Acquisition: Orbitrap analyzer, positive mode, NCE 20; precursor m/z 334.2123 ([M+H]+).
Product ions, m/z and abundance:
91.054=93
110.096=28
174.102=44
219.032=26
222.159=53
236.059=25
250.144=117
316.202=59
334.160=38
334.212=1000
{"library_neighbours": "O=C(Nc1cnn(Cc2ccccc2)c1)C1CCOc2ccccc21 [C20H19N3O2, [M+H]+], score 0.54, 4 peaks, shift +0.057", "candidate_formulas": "C16H29F2N3S (0.0 ppm), C18H27N3O3 (-0.7 ppm), C13H27F4N3O2 (+3.3 ppm), C11H24FN9O2 (+4.0 ppm), C18H30ClF2N (+4.6 ppm); 9 CHNOPSFCl formulas within 5 ppm", "formula": "C18H27N3O3", "fragments": "316.202 C18H26N3O2+; 174.102 C10H12N3+; 91.054 C7H7+", "groups": "carboxylic acid, tertiary amine, pyrrolidine", "smiles": "CC(C)c1noc(C23CCCC2CN(CC2(CC(=O)O)CC2)C3)n1"}
